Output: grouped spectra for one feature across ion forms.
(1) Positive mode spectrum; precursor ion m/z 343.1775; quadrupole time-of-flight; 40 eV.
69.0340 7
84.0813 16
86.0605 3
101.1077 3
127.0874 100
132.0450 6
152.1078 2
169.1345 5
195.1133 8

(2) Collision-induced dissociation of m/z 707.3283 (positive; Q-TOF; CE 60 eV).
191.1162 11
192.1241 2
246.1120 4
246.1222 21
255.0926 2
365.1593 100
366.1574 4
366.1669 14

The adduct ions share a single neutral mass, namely 342.1702 from 343.1775 as [M+H]+, 342.1695 from 707.3283 as [2M+Na]+.
formula	C18H22N4O3
fragments	from the [2M+Na]+ precursor, 365.1593 C18H22N4NaO3+, 246.1222 C11H17N3NaO2+, 191.1162 C9H16N2NaO+
smiles	N(Cc1noc2ccccc12)C(=O)N1CCC(NC(=O)C2CC2)CC1
